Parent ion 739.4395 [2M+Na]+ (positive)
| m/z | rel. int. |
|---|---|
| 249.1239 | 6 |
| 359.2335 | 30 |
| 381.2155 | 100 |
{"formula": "C21H30N2O3", "smiles": "N1(c2ccc(OCC(=O)N(C)C3CCCCCCC3)cc2)CCCC1=O", "name": "N-cyclooctyl-N-methyl-2-[4-(2-oxopyrrolidin-1-yl)phenoxy]acetamide", "instrument": "Bruker timsTOF Pro 2", "collision_energy": "40 eV", "ccs": "272.8"}
